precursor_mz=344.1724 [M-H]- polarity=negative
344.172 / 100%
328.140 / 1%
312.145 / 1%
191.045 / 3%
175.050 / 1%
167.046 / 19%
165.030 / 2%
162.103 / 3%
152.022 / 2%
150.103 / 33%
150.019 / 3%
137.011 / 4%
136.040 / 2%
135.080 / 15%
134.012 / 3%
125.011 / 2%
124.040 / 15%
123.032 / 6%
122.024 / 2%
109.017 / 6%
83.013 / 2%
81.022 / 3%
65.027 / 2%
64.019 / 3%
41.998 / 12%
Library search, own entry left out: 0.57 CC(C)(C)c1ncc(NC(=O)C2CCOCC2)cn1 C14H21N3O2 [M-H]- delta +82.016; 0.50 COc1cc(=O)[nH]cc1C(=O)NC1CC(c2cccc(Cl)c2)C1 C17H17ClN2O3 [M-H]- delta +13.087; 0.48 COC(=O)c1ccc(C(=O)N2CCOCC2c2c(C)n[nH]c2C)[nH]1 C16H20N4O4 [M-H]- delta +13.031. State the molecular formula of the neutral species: C17H23N5O3. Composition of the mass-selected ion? C17H22N5O3-. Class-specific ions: 41.998 = cyanate. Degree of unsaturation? 9. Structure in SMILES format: CCc1nc(C2CCN(C(=O)c3ccc(OC)nc3OC)CC2)n[nH]1. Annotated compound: 3-[4-(5-ETHYL-4H-1,2,4-TRIAZOL-3-YL)PIPERIDINE-1-CARBONYL]-2,6-DIMETHOXYPYRIDINE. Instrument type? Orbitrap ID-X, MSn scans merged into one pseudo-MS2. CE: NCE 20/40/45/60 merged.
